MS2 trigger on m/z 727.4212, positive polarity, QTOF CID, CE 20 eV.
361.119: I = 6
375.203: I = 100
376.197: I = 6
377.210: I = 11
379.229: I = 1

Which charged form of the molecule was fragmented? [2M+Na]+. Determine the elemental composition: C22H28N2O2. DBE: 10.
